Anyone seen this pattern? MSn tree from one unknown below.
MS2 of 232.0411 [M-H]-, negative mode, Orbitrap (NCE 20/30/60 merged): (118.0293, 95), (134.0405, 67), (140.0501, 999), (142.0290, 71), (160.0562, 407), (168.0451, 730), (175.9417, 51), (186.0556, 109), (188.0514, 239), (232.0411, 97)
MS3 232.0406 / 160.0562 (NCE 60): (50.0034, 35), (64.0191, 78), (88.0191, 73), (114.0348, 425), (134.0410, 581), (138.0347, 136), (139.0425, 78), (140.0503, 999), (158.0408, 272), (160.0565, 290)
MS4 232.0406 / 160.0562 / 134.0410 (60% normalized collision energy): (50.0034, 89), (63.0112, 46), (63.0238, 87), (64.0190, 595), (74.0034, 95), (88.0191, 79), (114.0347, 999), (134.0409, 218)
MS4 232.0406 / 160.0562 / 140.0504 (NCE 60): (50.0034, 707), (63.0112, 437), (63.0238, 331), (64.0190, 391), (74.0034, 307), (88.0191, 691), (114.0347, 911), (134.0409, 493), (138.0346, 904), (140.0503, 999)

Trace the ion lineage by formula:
C12H7FNO3-, minus C2O3 gives C10H7FN-, minus C2H2 gives C8H5FN-
C12H7FNO3-, minus C2O3 gives C10H7FN-, minus FH gives C10H6N-
{"formula": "C12H8FNO3", "smiles": "O=C(O)c1ccc(=O)n(-c2ccccc2F)c1"}
